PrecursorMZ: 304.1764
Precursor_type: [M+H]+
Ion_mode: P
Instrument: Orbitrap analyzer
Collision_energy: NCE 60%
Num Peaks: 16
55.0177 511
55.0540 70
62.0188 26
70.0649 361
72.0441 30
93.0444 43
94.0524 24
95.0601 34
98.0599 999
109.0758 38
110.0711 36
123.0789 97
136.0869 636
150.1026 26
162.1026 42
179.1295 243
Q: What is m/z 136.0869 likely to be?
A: C7H10N3+
Q: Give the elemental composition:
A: C15H21N5O2
Q: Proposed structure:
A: Cc1nccc(N2CCN(C(=O)C3CCCC(=O)N3)CC2)n1
